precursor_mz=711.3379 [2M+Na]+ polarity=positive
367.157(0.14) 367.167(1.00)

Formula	C19H24N2O4
Smiles	O=C(O)C1CCC(NC(=O)C2CC(=O)N(Cc3ccccc3)C2)CC1
Instrument	Bruker timsTOF Pro 2
Collision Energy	60 eV
Ccs	248.7
